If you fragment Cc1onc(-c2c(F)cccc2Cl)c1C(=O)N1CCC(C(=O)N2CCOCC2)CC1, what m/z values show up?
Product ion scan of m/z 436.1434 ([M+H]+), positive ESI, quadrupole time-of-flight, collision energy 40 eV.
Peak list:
[88.0760/6% (C4H10NO+), 112.0765/4% (C6H10NO+), 168.0017/3% (C8H4ClFN+), 195.9969/100% (C9H4ClFNO+), 199.1446/3% (C10H19N2O2+), 238.0064/9% (C11H6ClFNO2+), 321.0801/3% (C16H15ClFN2O2+)]
